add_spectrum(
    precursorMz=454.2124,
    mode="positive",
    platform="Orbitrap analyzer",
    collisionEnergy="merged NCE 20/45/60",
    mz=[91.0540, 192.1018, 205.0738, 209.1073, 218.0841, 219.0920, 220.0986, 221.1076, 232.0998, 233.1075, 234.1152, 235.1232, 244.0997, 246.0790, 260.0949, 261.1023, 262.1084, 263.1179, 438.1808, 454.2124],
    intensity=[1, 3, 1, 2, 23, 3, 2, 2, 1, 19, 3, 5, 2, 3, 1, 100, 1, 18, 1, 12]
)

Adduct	[M+H]+
Formula	C28H27N3O3
Name	SIS3 free base
Smiles	COc1cc2c(cc1OC)CN(C(=O)C=Cc1c(-c3ccccc3)n(C)c3ncccc13)CC2
